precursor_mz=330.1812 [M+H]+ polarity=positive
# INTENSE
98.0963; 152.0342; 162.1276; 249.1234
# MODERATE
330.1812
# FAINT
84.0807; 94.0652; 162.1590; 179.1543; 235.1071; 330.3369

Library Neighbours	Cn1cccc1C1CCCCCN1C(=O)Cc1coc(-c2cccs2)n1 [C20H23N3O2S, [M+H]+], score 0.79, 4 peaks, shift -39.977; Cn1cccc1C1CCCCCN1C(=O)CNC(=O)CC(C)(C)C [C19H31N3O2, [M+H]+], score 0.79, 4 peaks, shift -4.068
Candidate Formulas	C18H23N3O3 (-0.1 ppm), C10H25ClFN7O2 (-0.9 ppm), C15H30ClF2NS (-5.0 ppm); 17 CHNOPSFCl formulas within 5 ppm
Formula	C18H23N3O3
Fragments	249.1234 C13H17N2O3+, 162.1276 C11H16N+, 98.0963 C6H12N+
Smiles	c1[nH]c(=O)cc(OC)c1C(=O)N1CCCCCC1c1cccn1C
Instrument	Orbitrap ID-X
Collision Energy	15% (normalized)
